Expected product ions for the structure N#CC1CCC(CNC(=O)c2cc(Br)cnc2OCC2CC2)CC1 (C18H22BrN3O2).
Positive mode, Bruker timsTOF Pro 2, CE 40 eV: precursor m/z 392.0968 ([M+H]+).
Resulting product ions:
strong (>30%): 199.9350 [C6H3BrNO2+] 253.9820 [C10H9BrNO2+]
medium (5-30%): 171.9403 [C5H3BrNO+] 198.9510 [C6H4BrN2O+]
weak (<5%): 217.9455 252.9988 [C10H10BrN2O+] 338.0504 [C14H17BrN3O2+]
